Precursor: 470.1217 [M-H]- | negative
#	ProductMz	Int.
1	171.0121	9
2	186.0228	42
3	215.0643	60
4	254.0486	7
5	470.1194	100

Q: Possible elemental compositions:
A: C23H25N3O4S2 (+0.7 ppm), C16H19F6N7OS (+2.9 ppm), C18H27ClFNO10 (-3.8 ppm); 159 CHNOPSFCl formulas within 5 ppm
Q: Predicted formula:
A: C23H25N3O4S2
Q: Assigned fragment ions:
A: 254.0486 C11H12NO4S-; 215.0643 C12H11N2S-; 186.0228 C7H8NO3S-; 171.0121 C7H7O3S-
Q: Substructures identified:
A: amide; methoxy; aniline nitrogen; sulfonamide; benzene ring
Q: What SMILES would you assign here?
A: COc1ccc(S(=O)(=O)NCCCC(=O)Nc2ccc(Sc3ccc(N)cc3)cc2)cc1
Q: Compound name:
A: BI-6C9
Q: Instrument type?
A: Orbitrap ID-X
Q: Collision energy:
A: NCE 20%
